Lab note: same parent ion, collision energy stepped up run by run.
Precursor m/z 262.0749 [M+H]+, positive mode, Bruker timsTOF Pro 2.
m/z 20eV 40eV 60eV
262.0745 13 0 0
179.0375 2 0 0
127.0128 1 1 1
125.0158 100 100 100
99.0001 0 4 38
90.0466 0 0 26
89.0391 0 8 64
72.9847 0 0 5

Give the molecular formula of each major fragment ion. 125.0158 C7H6Cl+, 90.0466 C7H6+, 89.0391 C7H5+. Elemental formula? C13H12ClN3O. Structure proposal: N(Cc1ccccc1Cl)c1oc(CC)nc1C#N. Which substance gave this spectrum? 5-{[(2-chlorophenyl)methyl]amino}-2-ethyl-1,3-oxazole-4-carbonitrile.
